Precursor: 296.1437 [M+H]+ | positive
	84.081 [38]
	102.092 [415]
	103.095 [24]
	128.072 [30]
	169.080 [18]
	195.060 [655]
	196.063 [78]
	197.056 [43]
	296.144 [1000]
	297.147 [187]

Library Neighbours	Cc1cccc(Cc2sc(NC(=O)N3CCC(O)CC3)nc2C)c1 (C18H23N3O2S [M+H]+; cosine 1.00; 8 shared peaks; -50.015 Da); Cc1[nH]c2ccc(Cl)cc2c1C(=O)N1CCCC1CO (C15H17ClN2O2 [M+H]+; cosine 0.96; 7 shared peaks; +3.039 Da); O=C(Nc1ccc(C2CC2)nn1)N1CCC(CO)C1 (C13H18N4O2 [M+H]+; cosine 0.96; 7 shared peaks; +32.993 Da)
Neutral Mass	295.1354
Candidate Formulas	C13H26ClNO2S (-2.9 ppm), C14H21N3O2S (+3.3 ppm), C6H17F4N7O2 (-5.3 ppm), C16H22ClNO2 (+8.5 ppm), C15H22NO3P (+9.1 ppm); 23 CHNOPSFCl formulas within 10 ppm
Formula	C14H21N3O2S
Diagnostic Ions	84.081 = tetrahydropyridinium (piperidine type)
Smiles	CC1CCc2nc(NC(=O)N3CCC(O)CC3)sc2C1
Instrument	Bruker timsTOF Pro 2
Collision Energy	20 eV
Ccs	173.8
